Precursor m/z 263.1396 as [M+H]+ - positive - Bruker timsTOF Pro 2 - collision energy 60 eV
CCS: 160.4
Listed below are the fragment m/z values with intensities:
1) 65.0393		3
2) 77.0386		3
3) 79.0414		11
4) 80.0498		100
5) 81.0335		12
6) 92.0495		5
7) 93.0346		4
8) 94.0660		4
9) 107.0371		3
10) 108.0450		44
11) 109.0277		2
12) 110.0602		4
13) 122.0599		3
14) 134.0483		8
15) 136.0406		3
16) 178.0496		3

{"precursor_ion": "C14H19N2O3+", "fragments": "108.0450 C6H6NO+; 81.0335 C5H5O+; 80.0498 C5H6N+", "diagnostic_ions": "77.0386 = phenyl", "formula": "C14H18N2O3", "rdbe": "7", "smiles": "c1(NC(C)=O)ccc(O)c(C(=O)N(C)CC2CC2)c1"}
